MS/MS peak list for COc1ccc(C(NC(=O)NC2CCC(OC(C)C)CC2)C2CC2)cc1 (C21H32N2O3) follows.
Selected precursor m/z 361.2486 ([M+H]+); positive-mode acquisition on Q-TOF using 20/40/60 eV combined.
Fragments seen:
mass  Abundance  ion
91.055  9  C7H7+
107.050  4  C7H7O+
119.050  4  C8H7O+
121.066  11  C8H9O+
129.070  5  C10H9+
131.050  5  C9H7O+
146.074  12  C10H10O+
161.097  100  C11H13O+
